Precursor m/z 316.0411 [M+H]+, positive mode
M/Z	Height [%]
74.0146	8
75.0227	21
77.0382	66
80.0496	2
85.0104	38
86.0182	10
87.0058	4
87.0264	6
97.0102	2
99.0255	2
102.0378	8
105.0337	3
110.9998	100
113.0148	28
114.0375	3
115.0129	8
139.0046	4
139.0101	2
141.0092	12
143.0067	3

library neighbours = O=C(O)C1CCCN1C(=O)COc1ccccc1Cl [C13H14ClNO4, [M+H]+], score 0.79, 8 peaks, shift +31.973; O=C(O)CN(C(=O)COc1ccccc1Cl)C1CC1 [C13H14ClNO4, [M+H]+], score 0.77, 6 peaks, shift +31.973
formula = C13H14ClNO4S
rdbe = 7
smiles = O=C(COc1ccccc1Cl)NC1(C(=O)O)CCSC1
name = 3-[2-(2-chlorophenoxy)acetamido]thiolane-3-carboxylic acid
instrument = Bruker timsTOF Pro 2
collision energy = 60 eV
ccs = 166.2
